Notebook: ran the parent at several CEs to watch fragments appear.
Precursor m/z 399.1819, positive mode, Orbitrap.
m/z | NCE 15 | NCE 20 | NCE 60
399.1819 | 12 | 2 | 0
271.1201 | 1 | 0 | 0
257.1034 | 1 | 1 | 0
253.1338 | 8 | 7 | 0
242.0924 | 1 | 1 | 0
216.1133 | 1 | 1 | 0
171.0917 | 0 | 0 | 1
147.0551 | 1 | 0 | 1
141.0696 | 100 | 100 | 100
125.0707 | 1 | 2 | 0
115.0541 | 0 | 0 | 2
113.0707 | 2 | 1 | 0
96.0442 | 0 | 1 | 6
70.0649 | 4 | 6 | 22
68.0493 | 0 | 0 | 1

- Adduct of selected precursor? [M+H]+
- State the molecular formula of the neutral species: C24H22N4O2
- Putative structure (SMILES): O=C(NCc1cccc2ccccc12)N1CCC(Oc2cnc3ccccc3n2)C1
